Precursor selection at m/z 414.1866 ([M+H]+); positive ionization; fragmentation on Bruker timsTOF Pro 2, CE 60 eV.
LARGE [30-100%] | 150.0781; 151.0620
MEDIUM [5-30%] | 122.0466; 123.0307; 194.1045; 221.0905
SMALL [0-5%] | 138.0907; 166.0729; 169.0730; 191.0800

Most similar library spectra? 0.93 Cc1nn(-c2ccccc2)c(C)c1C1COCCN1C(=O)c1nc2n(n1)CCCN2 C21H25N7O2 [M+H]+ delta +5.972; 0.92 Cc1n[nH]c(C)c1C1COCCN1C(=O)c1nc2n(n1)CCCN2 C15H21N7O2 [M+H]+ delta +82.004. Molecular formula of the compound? C17H22F3N7O2. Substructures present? amide; morpholine; pyrazole; trifluoromethyl. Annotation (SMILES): Cc1nn(CC(F)(F)F)c(C)c1C1COCCN1C(=O)c1nc2n(n1)CCCN2.
